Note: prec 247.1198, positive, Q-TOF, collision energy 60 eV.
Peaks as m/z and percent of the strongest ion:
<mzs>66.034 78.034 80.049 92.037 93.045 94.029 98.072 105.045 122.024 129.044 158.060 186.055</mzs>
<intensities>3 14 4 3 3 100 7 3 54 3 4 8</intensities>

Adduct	[M+H]+
Neutral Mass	246.1117
Precursor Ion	C12H15N4O2+
Formula	C12H14N4O2
Smiles	CCOc1ncccc1C(=O)Nc1ccn(C)n1
Name	2-ethoxy-N-(1-methyl-1H-pyrazol-3-yl)pyridine-3-carboxamide
